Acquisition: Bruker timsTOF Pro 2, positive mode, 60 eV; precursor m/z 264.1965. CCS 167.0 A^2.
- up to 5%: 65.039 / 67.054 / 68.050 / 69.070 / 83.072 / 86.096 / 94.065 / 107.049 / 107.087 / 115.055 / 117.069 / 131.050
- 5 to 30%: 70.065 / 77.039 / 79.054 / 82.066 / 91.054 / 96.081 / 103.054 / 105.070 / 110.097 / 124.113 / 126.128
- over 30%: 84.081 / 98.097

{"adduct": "[M+H]+", "neutral_mass": "263.1885", "precursor_ion": "C16H26NO2+", "fragments": "105.070 C8H9+, 103.054 C8H7+, 98.097 C6H12N+, 91.054 C7H7+, 84.081 C5H10N+, 79.054 C6H7+, 77.039 C6H5+, 70.065 C4H8N+", "diagnostic_ions": "84.081 = tetrahydropyridinium (piperidine type), 77.039 = phenyl", "formula": "C16H25NO2", "rdbe": "5", "groups": "alcohol; tertiary amine; benzene ring; piperidine", "smiles": "Cc1ccc(OCC(O)CN2CCCCC2)cc1C", "name": "1-(3,4-dimethylphenoxy)-3-(piperidin-1-yl)propan-2-ol"}
